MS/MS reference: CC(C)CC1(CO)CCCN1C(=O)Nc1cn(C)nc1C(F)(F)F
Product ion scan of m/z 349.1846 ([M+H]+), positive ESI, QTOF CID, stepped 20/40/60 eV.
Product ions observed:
166.0598	100	C5H7F3N3+
349.1853	87	C15H24F3N4O2+
331.1752	68	C15H22F3N4O+
172.0327	64
146.0535	62
123.1179	42	C9H15+
81.0711	33	C6H9+
140.1441	32	C9H18N+
329.1796	30	C15H23F2N4O2+
221.0657	21	C7H8F3N4O+
275.1128	19	C11H14F3N4O+
149.0469	17
Ion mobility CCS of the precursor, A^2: 178.4
